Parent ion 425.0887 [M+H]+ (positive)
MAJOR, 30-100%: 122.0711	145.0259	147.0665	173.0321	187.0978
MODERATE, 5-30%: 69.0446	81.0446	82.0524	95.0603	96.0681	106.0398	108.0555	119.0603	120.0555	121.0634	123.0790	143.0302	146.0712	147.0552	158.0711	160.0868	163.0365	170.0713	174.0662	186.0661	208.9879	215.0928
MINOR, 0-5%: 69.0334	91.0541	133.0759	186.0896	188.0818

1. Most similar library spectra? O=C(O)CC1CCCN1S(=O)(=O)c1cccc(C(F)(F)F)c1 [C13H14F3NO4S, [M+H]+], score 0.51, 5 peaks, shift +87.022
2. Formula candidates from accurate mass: C18H15F3N4O3S (-0.6 ppm), C20H13FN4O6 (-1.2 ppm), C25H22Cl2S (-1.2 ppm), C14H18ClF5N2O5 (-2.4 ppm), C15H31Cl2O3PS2 (-3.5 ppm); 141 CHNOPSFCl formulas within 5 ppm
3. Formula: C18H15F3N4O3S
4. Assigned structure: O=S(=O)(NCCn1ccn2nc(-c3ccco3)cc12)c1ccc(C(F)(F)F)cc1
5. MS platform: Orbitrap ID-X
6. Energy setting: 60% (normalized)
